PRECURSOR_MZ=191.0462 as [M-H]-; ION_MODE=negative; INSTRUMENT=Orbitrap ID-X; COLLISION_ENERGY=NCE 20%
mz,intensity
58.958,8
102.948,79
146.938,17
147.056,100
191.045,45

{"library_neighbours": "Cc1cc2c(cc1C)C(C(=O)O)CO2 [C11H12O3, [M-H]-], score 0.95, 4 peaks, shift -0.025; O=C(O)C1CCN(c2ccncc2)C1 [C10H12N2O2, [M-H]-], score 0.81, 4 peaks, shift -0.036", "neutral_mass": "192.0535", "candidate_formulas": "C9H8N2O3 (-0.1 ppm), C7H10F2N2S (+1.0 ppm)", "formula": "C9H8N2O3", "fragments": "147.056 C8H7N2O-", "smiles": "Cn1c(=O)[nH]c2cc(C(=O)O)ccc21"}
